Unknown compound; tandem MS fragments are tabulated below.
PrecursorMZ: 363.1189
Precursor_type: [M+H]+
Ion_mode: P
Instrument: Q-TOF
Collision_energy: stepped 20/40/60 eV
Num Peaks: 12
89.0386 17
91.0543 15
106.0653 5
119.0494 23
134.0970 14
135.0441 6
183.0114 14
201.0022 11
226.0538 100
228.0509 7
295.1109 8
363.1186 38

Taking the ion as [M+H]+, the neutral mass is 363.1189 - 1.0073 = 362.1116 Da.
Of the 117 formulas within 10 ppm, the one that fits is C15H20F2N2O4S (+1.2 ppm, RDBE 6).
Top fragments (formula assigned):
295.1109 C14H19N2O3S+, loss of CH2F2O
183.0114 C8H7O3S+, loss of C7H14F2N2O
134.0970 C9H12N+, loss of C6H9F2NO4S
119.0494 C8H7O+, loss of C7H14F2N2O3S
106.0653 C7H8N+, loss of C8H13F2NO4S
91.0543 C7H7+, loss of C8H14F2N2O4S
89.0386 C7H5+, loss of C8H16F2N2O4S
So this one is 3-[(3S)-3-(difluoromethoxy)pyrrolidine-1-carbonyl]-N-ethyl-4-methylbenzene-1-sulfonamide, C15H20F2N2O4S, with SMILES CCNS(=O)(=O)c1ccc(C)c(C(=O)N2CCC(OC(F)F)C2)c1.
